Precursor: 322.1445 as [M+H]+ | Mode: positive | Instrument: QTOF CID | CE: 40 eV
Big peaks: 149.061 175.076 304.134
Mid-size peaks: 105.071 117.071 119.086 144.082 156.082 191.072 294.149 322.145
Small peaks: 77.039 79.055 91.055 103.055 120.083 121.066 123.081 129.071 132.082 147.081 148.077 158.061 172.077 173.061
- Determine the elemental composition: C20H19NO3
- Inferred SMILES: Cc1cc(C)c2c(=O)cc(C(=O)Nc3c(C)cccc3C)oc2c1
